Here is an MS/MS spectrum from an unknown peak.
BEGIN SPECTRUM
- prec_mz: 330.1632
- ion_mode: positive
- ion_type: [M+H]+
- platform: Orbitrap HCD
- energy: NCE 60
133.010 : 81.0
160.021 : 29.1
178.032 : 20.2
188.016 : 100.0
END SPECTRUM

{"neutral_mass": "329.1562", "precursor_ion": "C18H24N3OS+", "fragments": "188.016 C10H6NOS+; 160.021 C9H6NS+", "formula": "C18H23N3OS", "rdbe": "9", "groups": "amide; tertiary amine; pyridine; piperazine; thiophene", "smiles": "C(C)(C)CN1CCN(C(=O)c2ccc(-c3cccs3)nc2)CC1", "name": "1-(2-METHYLPROPYL)-4-[6-(THIOPHEN-2-YL)PYRIDINE-3-CARBONYL]PIPERAZINE"}
